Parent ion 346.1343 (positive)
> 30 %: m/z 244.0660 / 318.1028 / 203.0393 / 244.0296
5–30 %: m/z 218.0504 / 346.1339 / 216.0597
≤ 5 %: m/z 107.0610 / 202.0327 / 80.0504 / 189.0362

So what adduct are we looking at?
[M+H]+
Monoisotopic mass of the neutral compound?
345.1259
Neutral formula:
C16H19N5O2S
Q: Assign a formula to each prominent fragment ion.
318.1028 C14H16N5O2S+; 244.0660 C11H10N5S+; 218.0504 C9H8N5S+; 203.0393 C9H7N4S+
Determine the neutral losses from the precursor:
C2H4 (ethylene) to 318.1028
Note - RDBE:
10
Q: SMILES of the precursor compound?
CCOC(=O)C(C)C(C)Nc1ccc2nnc(-c3ccsc3)n2n1
Which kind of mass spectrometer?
Bruker timsTOF Pro 2
Collision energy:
40 eV
